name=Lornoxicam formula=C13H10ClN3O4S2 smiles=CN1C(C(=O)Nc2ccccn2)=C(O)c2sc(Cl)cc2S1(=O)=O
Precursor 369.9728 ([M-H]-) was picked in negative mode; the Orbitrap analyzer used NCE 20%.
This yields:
Mass	int
150.001	11
151.980	2
170.954	24
185.978	100
270.033	4
306.010	93
